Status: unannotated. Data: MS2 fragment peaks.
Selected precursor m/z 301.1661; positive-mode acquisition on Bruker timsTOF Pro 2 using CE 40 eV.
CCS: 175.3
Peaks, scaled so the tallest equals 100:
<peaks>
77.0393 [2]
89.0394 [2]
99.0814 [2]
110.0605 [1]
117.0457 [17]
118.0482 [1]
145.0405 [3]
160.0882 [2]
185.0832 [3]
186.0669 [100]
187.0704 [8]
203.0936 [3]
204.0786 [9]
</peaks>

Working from [M+H]+: M = 301.1661 - 1.0073 = 300.1588 Da.
Candidates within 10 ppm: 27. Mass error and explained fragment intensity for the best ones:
C16H20N4O2 +0.7 ppm, 95%
C13H21FN4O3 -3.1 ppm, 95%
C14H25N2O3P -4.8 ppm, 95%
Coverage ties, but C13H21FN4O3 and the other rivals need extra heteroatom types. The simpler C16H20N4O2 is right (+0.7 ppm; RDBE 9).
Explaining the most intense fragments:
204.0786 C10H10N3O2+, loss of C6H11N
186.0669 C10H8N3O+, loss of C6H13NO
185.0832 C10H9N4+, loss of C6H12O2
Substructures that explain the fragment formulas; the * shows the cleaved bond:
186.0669 *C(=O)c1nc(C)n(-c2ccccc2)n1
Which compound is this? N-[1-(methoxymethyl)cyclobutyl]-5-methyl-1-phenyl-1H-1,2,4-triazole-3-carboxamide, C16H20N4O2, SMILES COCC1(NC(=O)c2nc(C)n(-c3ccccc3)n2)CCC1.
